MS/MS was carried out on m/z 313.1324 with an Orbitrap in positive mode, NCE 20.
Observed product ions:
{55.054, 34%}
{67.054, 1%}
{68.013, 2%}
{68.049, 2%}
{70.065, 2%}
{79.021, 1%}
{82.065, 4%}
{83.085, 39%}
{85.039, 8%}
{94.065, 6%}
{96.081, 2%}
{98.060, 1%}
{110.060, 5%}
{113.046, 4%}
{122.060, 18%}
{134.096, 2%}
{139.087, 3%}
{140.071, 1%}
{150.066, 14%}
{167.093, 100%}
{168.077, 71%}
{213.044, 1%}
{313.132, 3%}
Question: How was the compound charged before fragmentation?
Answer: [M+H]+
Question: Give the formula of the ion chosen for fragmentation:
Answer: C13H21N4O3S+
Question: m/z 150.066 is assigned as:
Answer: C7H8N3O+
Question: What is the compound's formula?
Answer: C13H20N4O3S
Question: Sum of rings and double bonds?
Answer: 6
Question: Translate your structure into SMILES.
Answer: O=C(NS(=O)(=O)C1CCCCC1)c1cn(CC2CC2)nn1
